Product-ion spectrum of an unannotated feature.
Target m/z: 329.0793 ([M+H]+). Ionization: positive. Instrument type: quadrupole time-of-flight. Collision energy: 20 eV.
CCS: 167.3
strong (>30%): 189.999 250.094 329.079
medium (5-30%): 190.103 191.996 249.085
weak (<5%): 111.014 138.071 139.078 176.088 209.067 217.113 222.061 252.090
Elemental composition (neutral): C14H17FN2O2S2. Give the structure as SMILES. CCN(Cc1csc(CS(C)(=O)=O)n1)c1cccc(F)c1.
